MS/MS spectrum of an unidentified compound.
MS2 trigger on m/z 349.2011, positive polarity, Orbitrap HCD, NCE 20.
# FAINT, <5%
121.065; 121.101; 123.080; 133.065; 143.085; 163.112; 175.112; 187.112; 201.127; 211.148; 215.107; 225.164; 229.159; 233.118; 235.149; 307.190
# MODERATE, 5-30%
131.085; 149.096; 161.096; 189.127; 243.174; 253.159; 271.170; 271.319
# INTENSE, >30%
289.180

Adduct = [M+H]+
Formula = C20H28O5
Smiles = CCC=CCC1C(=O)C=CC1(CCCCC1CCC(=O)O1)OC(C)=O
Name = 2(3H)-Furanone, 5-[4-[1-(acetyloxy)-4-oxo-5-[(2Z)-2-penten-1-yl]-2-cyclopenten-1-yl]butyl]dihydro-
